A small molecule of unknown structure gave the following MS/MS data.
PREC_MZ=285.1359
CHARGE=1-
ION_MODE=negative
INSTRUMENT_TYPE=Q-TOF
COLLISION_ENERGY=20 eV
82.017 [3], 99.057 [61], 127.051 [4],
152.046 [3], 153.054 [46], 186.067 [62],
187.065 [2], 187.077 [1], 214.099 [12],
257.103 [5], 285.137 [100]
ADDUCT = [M-H]-
PRECURSOR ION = C15H17N4O2-
NEUTRAL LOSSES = C2H4 (ethylene) to 257.103
FORMULA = C15H18N4O2
RDBE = 9
GROUPS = amide; pyridine
SMILES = CCNC(=O)Cc1nc(C2(c3ccncc3)CCC2)no1
